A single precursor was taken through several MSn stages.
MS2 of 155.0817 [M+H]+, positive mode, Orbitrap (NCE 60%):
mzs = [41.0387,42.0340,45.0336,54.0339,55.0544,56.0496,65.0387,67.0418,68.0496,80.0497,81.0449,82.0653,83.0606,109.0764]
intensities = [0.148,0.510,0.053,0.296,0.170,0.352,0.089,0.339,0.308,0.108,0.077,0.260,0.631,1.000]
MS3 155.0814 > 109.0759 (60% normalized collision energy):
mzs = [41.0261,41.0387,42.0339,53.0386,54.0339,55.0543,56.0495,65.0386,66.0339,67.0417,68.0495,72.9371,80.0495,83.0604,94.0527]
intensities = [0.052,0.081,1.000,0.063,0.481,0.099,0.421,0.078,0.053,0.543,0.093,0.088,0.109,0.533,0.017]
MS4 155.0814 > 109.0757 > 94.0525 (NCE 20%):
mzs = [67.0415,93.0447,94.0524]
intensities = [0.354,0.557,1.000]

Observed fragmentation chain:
C7H11N2O2+ -(CH2O2)-> C6H9N2+ -(CH3)-> C5H6N2+
{"formula": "C7H10N2O2", "smiles": "Cc1cnn(C(C)C(=O)O)c1"}
